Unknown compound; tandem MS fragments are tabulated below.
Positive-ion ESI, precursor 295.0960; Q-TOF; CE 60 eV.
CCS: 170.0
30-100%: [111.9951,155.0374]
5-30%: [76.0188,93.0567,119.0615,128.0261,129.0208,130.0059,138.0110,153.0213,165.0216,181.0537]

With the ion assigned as [M+H-NH3]+, the free molecule has mass 295.0960 + 16.0193 = 311.1153.
43 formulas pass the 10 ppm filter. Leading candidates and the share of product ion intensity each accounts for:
C8H15F2N7O4 -0.3 ppm, 100%
C13H18ClN5O2 +1.2 ppm, 100%
C12H18N5O3P +1.8 ppm, 100%
C11H14FN7O3 +3.4 ppm, 100%
Candidates C13H18ClN5O2 and C8H15F2N7O4 share identical fragment coverage; final call C13H18ClN5O2 (+1.2 ppm, RDBE 7).
Consistent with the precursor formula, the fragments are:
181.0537 C9H10ClN2+, loss of C4H6N2O2
165.0216 C8H6ClN2+, loss of C5H10N2O2
155.0374 C7H8ClN2+, loss of C6H8N2O2
111.9951 C5H3ClN+, loss of C8H13N3O2
76.0188 C5H2N+, loss of C8H14ClN3O2
Annotated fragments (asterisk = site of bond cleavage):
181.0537 *CCN(CC*)c1cc(Cl)ccn1
111.9951 *c1cc(Cl)ccn1
76.0188 *c1ccnc(*)c1
What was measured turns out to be NC(=O)NC(=O)CCN1CCN(c2cc(Cl)ccn2)CC1, i.e. C13H18ClN5O2.
